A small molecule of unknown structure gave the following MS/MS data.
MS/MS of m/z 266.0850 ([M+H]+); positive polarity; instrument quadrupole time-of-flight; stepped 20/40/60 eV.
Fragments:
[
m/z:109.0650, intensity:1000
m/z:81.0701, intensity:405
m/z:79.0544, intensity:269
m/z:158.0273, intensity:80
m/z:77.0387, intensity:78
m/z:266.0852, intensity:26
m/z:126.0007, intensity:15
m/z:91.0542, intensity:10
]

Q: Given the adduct [M+H]+, what is the neutral mass? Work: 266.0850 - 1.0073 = 265.0777 Da.
With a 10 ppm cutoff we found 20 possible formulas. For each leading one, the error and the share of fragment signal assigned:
C11H9F2N5O +0.8 ppm, 100%
C13H15NO3S +1.7 ppm, 100%
C8H10F3N5O2 -3.5 ppm, 100%
C10H13F2NO5 +5.8 ppm, 100%
C11H12FN5S -7.6 ppm, 100%
Explained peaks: C13H15NO3S ties C11H9F2N5O. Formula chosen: C13H15NO3S (+1.7 ppm, RDBE 7).
The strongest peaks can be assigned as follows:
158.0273 C6H8NO2S+, loss of C7H8O
109.0650 C7H9O+, loss of C6H7NO2S
81.0701 C6H9+, loss of C7H7NO3S
79.0544 C6H7+, loss of C7H9NO3S
77.0387 C6H5+, loss of C7H11NO3S
Cleaved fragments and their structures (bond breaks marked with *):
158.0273 *Nc1cc(C(=O)OC)cs1
109.0650 *C(=O)C1C2CCCC21
81.0701 *C1C2CCCC12
79.0544 *C1C2CCCC12
What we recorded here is methyl 5-{bicyclo[3.1.0]hexane-6-amido}thiophene-3-carboxylate, with formula C13H15NO3S and SMILES COC(=O)c1csc(NC(=O)C2C3CCCC32)c1.
